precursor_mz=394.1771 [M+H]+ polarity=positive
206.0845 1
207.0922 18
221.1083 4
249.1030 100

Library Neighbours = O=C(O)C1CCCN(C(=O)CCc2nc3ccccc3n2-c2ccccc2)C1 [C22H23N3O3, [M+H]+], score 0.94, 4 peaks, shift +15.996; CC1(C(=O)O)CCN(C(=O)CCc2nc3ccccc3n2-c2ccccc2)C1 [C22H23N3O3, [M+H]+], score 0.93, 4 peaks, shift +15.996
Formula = C22H23N3O4
Smiles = O=C(O)CC1CN(C(=O)CCc2nc3ccccc3n2-c2ccccc2)CCO1
Instrument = Bruker timsTOF Pro 2
Collision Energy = 40 eV
Ccs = 194.6
